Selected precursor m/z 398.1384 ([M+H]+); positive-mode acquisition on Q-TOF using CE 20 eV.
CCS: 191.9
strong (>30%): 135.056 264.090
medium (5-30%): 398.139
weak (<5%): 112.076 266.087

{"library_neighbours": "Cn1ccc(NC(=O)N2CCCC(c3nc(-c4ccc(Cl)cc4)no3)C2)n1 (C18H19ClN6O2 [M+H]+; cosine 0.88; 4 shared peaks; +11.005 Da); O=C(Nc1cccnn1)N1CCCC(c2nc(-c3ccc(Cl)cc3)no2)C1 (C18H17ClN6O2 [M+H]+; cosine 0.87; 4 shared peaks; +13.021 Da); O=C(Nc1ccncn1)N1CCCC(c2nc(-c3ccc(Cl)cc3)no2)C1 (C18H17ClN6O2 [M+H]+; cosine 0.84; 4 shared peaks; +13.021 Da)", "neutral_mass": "397.1306", "candidate_formulas": "C20H20ClN5O2 (+1.4 ppm), C9H26Cl2FN9OS (-7.8 ppm), C12H21ClFN7O5 (+8.7 ppm), C22H23NO4S (-9.2 ppm); 138 CHNOPSFCl formulas within 10 ppm", "formula": "C20H20ClN5O2", "fragments": "264.090 C13H15ClN3O+, 135.056 C7H7N2O+", "groups": "urea; benzene ring; pyridine; piperidine; aryl chloride", "smiles": "Cc1cc(NC(=O)N2CCCC(c3nc(-c4ccc(Cl)cc4)no3)C2)ccn1"}
